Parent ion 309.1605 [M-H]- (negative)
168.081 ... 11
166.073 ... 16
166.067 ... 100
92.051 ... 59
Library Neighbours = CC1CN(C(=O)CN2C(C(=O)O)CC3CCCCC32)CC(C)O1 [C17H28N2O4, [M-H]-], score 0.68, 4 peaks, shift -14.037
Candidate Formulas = C11H26N4O4S (+1.0 ppm), C19H22N2O2 (-1.1 ppm), C11H24ClFN6O (-2.1 ppm), C13H27ClN2O4 (+5.9 ppm); 25 CHNOPSFCl formulas within 10 ppm
Formula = C19H22N2O2
Fragments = 168.081 C12H10N-, 166.067 C12H8N-, 92.051 C6H6N-
Groups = amide, aniline nitrogen, benzene ring
Smiles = C(CNC(=O)c1ccccc1Nc1ccccc1)C1CCCO1
Instrument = Bruker timsTOF Pro 2
Collision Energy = 60 eV
Ccs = 176.3
